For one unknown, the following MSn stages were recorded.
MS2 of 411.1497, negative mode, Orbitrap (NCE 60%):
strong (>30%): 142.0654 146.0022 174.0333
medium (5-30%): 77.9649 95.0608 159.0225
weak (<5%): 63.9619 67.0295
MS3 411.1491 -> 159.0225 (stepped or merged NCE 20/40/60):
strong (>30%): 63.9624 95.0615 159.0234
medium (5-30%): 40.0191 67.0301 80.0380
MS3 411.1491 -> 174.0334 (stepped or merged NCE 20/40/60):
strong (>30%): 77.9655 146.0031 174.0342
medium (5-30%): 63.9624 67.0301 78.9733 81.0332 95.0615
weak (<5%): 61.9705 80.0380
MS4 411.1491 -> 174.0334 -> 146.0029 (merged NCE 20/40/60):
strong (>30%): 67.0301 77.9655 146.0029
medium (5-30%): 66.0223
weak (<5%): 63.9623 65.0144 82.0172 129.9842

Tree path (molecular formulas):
C21H23N4O3S- -(C16H16N2O)-> C5H7N2O2S-
C21H23N4O3S- -(C16H15NO)-> C5H8N3O2S- -(C2H4)-> C3H4N3O2S-
Q: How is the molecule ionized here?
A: [M-H]-
Q: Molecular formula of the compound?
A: C21H24N4O3S
Q: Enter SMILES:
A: O=C(Nc1cccc2ccccc12)C1CCN(S(=O)(=O)c2cn(CC)cn2)CC1
Q: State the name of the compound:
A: 1-[(1-ETHYL-1H-IMIDAZOL-4-YL)SULFONYL]-N-(NAPHTHALEN-1-YL)PIPERIDINE-4-CARBOXAMIDE
